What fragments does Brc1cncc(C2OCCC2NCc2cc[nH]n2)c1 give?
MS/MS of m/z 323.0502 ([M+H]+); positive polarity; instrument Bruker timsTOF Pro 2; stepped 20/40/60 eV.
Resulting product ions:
strong (>30%): 81.046 [C4H5N2+] 169.960 [C6H5BrN+] 225.987 [C9H9BrNO+] 243.014 [C9H12BrN2O+] 323.050 [C13H16BrN4O+]
medium (5-30%): 91.043 [C6H5N+] 117.058 [C8H7N+] 118.066 [C8H8N+] 119.075 [C8H9N+] 136.087 [C7H10N3+] 187.971 [C6H7BrNO+] 195.975 [C8H7BrN+] 197.993 [C8H9BrN+] 207.977 [C9H7BrN+] 213.003 [C8H10BrN2+] 225.003 [C9H10BrN2+] 279.025 [C11H12BrN4+] 288.015 [C13H11BrN3+] 293.038 [C12H14BrN4+] 305.042 [C13H14BrN4+]
Ion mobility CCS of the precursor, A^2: 166.8
